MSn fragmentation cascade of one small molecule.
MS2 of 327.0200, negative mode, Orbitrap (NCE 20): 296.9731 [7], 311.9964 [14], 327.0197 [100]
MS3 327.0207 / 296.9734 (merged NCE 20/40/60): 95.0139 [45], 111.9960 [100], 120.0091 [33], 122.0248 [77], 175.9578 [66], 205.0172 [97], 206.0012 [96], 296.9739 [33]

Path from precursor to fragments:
C13H12ClN2O4S-, minus C2H6 gives C11H6ClN2O4S-
PRECURSOR_TYPE:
[M-H]-
Suggest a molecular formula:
C13H13ClN2O4S
Which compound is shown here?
6-chloro-N-(2,5-dimethoxyphenyl)-3-pyridinesulfonamide
Canonical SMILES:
COc1ccc(OC)c(NS(=O)(=O)c2ccc(Cl)nc2)c1
